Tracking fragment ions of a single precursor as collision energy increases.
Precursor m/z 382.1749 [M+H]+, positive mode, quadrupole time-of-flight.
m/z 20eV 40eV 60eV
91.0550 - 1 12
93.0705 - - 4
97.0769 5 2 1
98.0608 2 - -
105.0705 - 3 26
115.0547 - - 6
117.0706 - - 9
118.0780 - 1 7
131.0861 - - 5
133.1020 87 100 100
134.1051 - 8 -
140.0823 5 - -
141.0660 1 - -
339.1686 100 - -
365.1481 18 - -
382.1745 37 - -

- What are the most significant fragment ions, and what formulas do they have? 365.1481 C19H20F3N2O2+; 339.1686 C18H22F3N2O+
- Elemental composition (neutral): C19H22F3N3O2
- Annotated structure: Cc1cc(C)c(CC(C(=O)Nc2cc(C(N)=O)n(C)c2)C(F)(F)F)c(C)c1
